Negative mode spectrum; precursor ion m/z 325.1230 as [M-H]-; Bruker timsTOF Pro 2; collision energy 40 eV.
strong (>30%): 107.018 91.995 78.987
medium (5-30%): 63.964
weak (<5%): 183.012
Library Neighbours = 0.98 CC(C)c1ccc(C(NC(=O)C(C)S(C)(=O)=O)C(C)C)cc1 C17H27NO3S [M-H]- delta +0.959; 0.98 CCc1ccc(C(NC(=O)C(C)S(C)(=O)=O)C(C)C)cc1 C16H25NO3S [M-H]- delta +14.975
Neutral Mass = 326.1300
Formula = C15H22N2O4S
Groups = amide; sulfone; pyridine
Smiles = c1cnc(OC2CCCC2)cc1CNC(=O)C(C)S(C)(=O)=O
Name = N-{[2-(cyclopentyloxy)pyridin-4-yl]methyl}-2-methanesulfonylpropanamide
